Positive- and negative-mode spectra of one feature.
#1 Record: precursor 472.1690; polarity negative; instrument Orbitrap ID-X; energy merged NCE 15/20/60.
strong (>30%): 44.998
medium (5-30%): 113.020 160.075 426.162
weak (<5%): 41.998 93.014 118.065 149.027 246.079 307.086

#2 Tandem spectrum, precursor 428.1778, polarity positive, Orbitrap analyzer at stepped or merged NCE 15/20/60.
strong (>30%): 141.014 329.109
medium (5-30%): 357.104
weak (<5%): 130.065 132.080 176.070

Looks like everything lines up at 427.1708 from 472.1690 as [M+HCOO]-, 427.1705 from 428.1778 as [M+H]+ neutral.
FORMULA	C23H23F2N3O3
FRAGMENTS	from the [M+HCOO]- precursor, 426.162 C23H22F2N3O3-
SMILES	CC(=O)Nc1ccc2c(c1)CN(C(=O)c1c(F)cccc1F)C(C(=O)N1CCCC1)C2
NAME	N-[2-(2,6-DIFLUOROBENZOYL)-3-(PYRROLIDINE-1-CARBONYL)-1,2,3,4-TETRAHYDROISOQUINOLIN-7-YL]ACETAMIDE
